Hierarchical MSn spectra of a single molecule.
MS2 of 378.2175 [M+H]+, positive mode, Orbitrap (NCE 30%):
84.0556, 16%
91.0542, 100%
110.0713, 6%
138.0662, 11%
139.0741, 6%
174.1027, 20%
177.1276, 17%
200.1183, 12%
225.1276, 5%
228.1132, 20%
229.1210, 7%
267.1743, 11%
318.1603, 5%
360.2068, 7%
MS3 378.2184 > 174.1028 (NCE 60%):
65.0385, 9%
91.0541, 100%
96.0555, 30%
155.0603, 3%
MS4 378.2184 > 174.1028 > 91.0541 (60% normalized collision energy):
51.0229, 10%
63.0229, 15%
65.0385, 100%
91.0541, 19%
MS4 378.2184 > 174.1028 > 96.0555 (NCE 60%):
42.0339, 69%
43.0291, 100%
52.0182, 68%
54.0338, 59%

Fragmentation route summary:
C23H28N3O2+ -(C13H16O2)-> C10H12N3+ -(C3H5N3)-> C7H7+
C23H28N3O2+ -(C13H16O2)-> C10H12N3+ -(C6H6)-> C4H6N3+
Question: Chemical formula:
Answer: C23H27N3O2
Question: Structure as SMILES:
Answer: Cc1ccc(C(C)C)c(OC(C)C(=O)Nc2ccnn2Cc2ccccc2)c1
